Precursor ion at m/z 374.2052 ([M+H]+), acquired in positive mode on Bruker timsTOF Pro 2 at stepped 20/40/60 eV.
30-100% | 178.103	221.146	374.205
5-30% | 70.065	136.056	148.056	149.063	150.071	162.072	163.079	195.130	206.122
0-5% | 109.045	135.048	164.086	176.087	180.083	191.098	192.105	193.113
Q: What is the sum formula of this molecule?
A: C21H25F2N3O
Q: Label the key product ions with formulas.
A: 195.130 C11H16FN2+; 150.071 C9H9FN+; 70.065 C4H8N+
Q: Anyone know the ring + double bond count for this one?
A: 10
Q: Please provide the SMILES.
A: CC(NC(=O)Cc1ccc(F)cc1)c1cc(F)ccc1N1CCN(C)CC1
